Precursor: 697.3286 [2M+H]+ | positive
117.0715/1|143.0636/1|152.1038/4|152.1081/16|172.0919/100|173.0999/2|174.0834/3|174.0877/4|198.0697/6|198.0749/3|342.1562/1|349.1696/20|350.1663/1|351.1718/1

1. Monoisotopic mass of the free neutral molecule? 348.1620
2. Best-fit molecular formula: C17H24N4O2S
3. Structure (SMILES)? CC(C)(C)c1nnc(CNC(=O)NC(CO)Cc2ccccc2)s1
4. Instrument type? Bruker timsTOF Pro 2
5. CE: 40 eV
6. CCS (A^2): 258.6
